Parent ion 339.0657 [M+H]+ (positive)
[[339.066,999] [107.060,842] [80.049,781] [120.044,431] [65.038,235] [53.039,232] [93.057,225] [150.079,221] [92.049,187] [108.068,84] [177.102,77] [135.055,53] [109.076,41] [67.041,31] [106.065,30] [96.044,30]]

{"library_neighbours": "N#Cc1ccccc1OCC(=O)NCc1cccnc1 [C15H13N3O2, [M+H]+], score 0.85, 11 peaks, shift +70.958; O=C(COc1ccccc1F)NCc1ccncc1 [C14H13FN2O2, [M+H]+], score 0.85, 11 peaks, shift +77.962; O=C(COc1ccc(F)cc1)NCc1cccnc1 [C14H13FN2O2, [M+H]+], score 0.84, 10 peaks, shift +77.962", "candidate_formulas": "C9H9F3N6O5 (-0.7 ppm), C16H16Cl2N2O2 (-1.4 ppm), C7H18Cl2FN6O2P (-1.7 ppm), C12H17ClFN2O4P (-4.2 ppm), C16H11N4O3P (+4.6 ppm); 60 CHNOPSFCl formulas within 5 ppm", "formula": "C16H16Cl2N2O2", "precursor_ion": "C16H17Cl2N2O2+", "groups": "amide; benzene ring; pyridine; aryl chloride", "smiles": "O=C(CCCOc1ccc(Cl)cc1Cl)NCc1ccncc1", "instrument": "Orbitrap ID-X, MSn scans merged into one pseudo-MS2", "collision_energy": "stepped or merged NCE 20/40/45/60"}
